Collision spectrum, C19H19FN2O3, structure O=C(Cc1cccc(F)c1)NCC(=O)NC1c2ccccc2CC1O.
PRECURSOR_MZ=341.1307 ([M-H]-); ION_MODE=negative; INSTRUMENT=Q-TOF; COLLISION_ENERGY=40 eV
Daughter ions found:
Strong [30-100%] at m/z 187.0878 [C11H11N2O-].
Medium [5-30%] at m/z 177.1034 [C10H13N2O-]; 205.0985 [C11H13N2O2-]; 109.0463 [C7H6F-]; 118.0657 [C8H8N-]; 73.0403 [C2H5N2O-]; 130.0661 [C9H8N-]; 160.0769 [C10H10NO-]; 135.0255 [C8H4FO-]; 146.0608 [C9H8NO-]; 148.0768 [C9H10NO-].
Weak [0-5%] at m/z 99.0198 [C3H3N2O2-]; 203.0816 [C11H11N2O2-].
